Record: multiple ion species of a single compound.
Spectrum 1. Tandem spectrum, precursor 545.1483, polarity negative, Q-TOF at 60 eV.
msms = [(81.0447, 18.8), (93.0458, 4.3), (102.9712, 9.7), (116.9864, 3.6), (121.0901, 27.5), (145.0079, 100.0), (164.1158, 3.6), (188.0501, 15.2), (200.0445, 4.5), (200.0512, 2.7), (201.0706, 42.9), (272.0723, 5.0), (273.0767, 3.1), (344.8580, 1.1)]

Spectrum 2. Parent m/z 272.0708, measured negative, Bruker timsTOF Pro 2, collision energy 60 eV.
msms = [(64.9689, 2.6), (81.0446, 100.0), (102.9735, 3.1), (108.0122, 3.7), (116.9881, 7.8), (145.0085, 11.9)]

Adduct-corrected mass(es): 273.0778 from 545.1483 as [2M-H]-; 273.0781 from 272.0708 as [M-H]-.
formula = C10H15N3O4S
fragments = from the [M-H]- precursor, 145.0085 C4H5N2O2S-, 116.9881 C3H3NO2S-, 108.0122 C2H6NO2S-, 81.0446 C4H5N2-
smiles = CCN(C1(C(=O)O)CC1)S(=O)(=O)c1cnn(C)c1
